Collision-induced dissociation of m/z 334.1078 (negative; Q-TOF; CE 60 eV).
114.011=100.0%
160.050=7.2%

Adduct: [M-H]-
Neutral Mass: 335.1149
Formula: C15H18ClN5O2
Rdbe: 9
Smiles: Cn1cc(Cl)cc1C(=O)NC1CCC(=O)NC1c1cncn1C
